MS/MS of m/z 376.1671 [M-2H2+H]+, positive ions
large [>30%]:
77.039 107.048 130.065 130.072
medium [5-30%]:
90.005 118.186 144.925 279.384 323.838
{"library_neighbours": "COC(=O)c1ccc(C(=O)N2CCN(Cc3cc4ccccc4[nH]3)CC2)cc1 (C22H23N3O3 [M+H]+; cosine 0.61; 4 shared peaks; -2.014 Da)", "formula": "C22H25N3O3", "precursor_ion": "C22H22N3O3+", "smiles": "COc1cccc(C(=O)N2CCN(C(=O)CN3CCc4ccccc43)CC2)c1", "instrument": "Bruker timsTOF Pro 2", "collision_energy": "60 eV", "ccs": "191.6"}
